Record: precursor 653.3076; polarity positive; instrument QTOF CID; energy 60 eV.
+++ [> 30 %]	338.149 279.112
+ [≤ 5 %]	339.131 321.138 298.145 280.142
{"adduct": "[2M+Na]+", "formula": "C17H21N3O3", "precursor_ion": "C34H42N6NaO6+", "rdbe": "9", "smiles": "COc1cccc2c(N3CCCC(O)(CC(N)=O)C3)nccc12"}
